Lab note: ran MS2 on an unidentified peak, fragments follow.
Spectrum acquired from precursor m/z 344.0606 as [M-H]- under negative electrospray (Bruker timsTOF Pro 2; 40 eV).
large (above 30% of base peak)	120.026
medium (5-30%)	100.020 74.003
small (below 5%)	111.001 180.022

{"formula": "C17H13ClFN3O2", "smiles": "CC(NC(=O)c1ccc(F)c(C#N)c1)(C(N)=O)c1cccc(Cl)c1"}
